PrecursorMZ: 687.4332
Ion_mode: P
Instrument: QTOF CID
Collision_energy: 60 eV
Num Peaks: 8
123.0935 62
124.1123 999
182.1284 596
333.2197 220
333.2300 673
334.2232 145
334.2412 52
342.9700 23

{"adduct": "[2M+Na]+", "formula": "C18H28N4O2", "fragments": "182.1284 C9H16N3O+, 124.1123 C8H14N+, 123.0935 C7H11N2+", "rdbe": "7", "smiles": "Cc1nc(CC2CCCN(C(=O)C3CC4CCCCC4N3)C2)no1"}
